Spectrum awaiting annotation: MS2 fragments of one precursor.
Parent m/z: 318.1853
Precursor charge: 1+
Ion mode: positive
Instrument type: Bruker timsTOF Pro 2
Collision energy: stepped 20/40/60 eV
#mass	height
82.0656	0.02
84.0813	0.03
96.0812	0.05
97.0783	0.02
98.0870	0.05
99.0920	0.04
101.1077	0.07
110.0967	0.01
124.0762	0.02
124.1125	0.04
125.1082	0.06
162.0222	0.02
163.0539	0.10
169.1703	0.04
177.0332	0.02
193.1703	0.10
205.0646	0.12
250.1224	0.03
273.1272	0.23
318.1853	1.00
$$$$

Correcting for [M+H]+, the parent compound comes out at 318.1853 - 1.0073 = 317.1780 Da.
There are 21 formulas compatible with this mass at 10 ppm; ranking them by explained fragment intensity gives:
C14H27N3O3S +2.2 ppm, 93%
C12H21F2N7O +1.4 ppm, 90%
C15H20FN7 +5.0 ppm, 82%
C14H25ClFN5 -0.7 ppm, 67%
Fragment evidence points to C14H27N3O3S; deviation +2.2 ppm, 3 rings plus double bonds.
Diagnostic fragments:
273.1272 C12H21N2O3S+, loss of dimethylamine or ethylamine (C2H7N)
205.0646 C7H13N2O3S+, loss of C7H15N
193.1703 C12H21N2+, loss of C2H7NO3S
125.1082 C7H13N2+, loss of C7H15NO3S
101.1077 C5H13N2+, loss of C9H15NO3S
Cleaved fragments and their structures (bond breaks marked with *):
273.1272 *S(=O)(=O)CC(=O)N1CCCN(C2CCCC2)CC1
101.1077 *N1CCCN(*)CC1
Match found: C14H27N3O3S / CN(C)S(=O)(=O)CC(=O)N1CCCN(C2CCCC2)CC1
